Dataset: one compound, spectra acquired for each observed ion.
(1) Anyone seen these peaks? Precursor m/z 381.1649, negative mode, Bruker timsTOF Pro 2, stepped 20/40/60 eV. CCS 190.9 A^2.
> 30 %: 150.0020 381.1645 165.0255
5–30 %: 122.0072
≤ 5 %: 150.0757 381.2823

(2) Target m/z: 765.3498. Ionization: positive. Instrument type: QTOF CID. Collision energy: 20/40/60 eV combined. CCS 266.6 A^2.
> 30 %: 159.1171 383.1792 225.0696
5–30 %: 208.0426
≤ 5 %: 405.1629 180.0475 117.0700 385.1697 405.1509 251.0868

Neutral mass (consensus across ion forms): 382.1722 from 381.1649 as [M-H]-; 382.1713 from 765.3498 as [2M+H]+
Q: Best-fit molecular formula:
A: C22H26N2O2S
Q: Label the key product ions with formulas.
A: from the [M-H]- precursor, 165.0255 C8H7NOS-, 150.0020 C7H4NOS-, 122.0072 C6H4NS-
Q: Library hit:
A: 2-[(4-acetamidophenyl)sulfanyl]-N-[1-(5,6,7,8-tetrahydronaphthalen-2-yl)ethyl]acetamide
Q: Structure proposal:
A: CC(=O)Nc1ccc(SCC(=O)NC(C)c2ccc3c(c2)CCCC3)cc1
